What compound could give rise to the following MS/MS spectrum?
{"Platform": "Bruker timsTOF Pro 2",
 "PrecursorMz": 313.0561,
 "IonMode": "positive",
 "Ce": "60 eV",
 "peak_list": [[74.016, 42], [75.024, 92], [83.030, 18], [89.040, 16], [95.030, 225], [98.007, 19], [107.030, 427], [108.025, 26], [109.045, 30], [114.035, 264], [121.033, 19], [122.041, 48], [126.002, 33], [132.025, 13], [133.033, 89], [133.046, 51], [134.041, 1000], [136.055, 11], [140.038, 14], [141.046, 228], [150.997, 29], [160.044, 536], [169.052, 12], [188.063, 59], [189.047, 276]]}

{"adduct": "[M+H]+", "fragments": "188.063 C10H7FN3+, 160.044 C9H5FN2+, 95.030 C6H4F+", "formula": "C15H9FN4OS", "groups": "amide; nitrile; benzene ring; thiophene; pyrazole; aryl fluoride", "smiles": "N#Cc1ccsc1NC(=O)c1ccn(-c2ccccc2F)n1"}
